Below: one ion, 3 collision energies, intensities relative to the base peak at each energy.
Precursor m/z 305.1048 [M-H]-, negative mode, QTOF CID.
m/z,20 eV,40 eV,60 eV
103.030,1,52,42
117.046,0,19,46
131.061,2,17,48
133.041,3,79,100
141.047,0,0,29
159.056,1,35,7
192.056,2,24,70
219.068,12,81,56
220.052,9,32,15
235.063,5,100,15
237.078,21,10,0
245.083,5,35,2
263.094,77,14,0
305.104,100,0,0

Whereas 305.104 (C17H13N4O2-) is the most intense fragment under gentle conditions, 133.041 (C7H5N2O-) prevails under harsh ones.
{"fragments": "263.094 C15H11N4O-; 245.083 C15H9N4-; 237.078 C13H9N4O-; 235.063 C13H7N4O-; 220.052 C13H6N3O-; 219.068 C13H7N4-; 192.056 C12H6N3-; 159.056 C9H7N2O-", "formula": "C17H14N4O2", "smiles": "CC1CC(=O)Nc2ccccc2N1C(=O)c1ccc(C#N)cn1"}
